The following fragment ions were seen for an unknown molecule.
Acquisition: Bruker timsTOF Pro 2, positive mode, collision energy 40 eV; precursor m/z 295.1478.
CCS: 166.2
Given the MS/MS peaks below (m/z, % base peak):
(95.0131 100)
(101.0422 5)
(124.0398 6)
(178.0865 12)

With [M+H]+ as the ion type, we get M = 295.1478 - 1.0073 = 294.1405.
Formula: C15H22N2O2S, +1.1 ppm, RDBE 6 (one of 25 candidates at 10 ppm).
With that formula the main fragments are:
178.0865 C10H12NO2+, loss of C5H11NS
124.0398 C6H6NO2+, loss of C9H17NS
101.0422 C5H9S+, loss of C10H14N2O2
95.0131 C5H3O2+, loss of C10H20N2S
Annotation: O=C(c1ccoc1)N1CCC(NC2CCSCC2)CC1, C15H22N2O2S
